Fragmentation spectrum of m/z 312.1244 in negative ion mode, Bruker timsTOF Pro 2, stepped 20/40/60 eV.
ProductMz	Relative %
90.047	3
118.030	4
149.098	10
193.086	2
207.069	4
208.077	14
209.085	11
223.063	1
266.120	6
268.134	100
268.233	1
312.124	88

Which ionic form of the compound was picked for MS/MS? [M-H]-. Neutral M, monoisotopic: 313.1314. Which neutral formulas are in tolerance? C18H19NO4 (+0.9 ppm), C8H17F2N7O4 (+2.1 ppm), C13H20ClN5O2 (+3.6 ppm); 37 CHNOPSFCl formulas within 10 ppm. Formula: C18H19NO4. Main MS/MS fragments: 268.134 C17H18NO2-, 266.120 C17H16NO2-, 209.085 C14H11NO-, 208.077 C14H10NO-, 207.069 C14H9NO-, 149.098 C10H13O-, 118.030 C7H4NO-. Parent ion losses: CO2 (carbon dioxide) to 268.134; CH2O2 (formic acid (or H2O + CO)) to 266.120. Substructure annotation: carboxylic acid, amide, benzene ring. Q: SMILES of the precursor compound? CC(C)OCc1ccc(C(=O)Nc2ccccc2C(=O)O)cc1.
